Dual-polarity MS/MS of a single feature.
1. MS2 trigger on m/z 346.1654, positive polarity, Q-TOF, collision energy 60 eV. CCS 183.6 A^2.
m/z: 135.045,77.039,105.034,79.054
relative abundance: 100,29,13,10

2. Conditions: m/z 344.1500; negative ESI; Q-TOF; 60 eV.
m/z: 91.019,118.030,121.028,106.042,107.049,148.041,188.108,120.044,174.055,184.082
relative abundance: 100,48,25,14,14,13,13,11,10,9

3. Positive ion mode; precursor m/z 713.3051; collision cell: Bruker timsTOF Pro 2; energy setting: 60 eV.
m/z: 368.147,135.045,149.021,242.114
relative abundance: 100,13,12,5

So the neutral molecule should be 345.1581 from 346.1654 as [M+H]+, 345.1573 from 344.1500 as [M-H]-, 345.1579 from 713.3051 as [2M+Na]+.
Chemical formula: C19H23NO5. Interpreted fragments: from the [M+H]+ precursor, 135.045 C8H7O2+, 105.034 C7H5O+, 79.054 C6H7+, 77.039 C6H5+. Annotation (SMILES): C1C(C(=O)O)CC1C(=O)N(Cc1ccc2c(c1)OCO2)C1CCCC1.
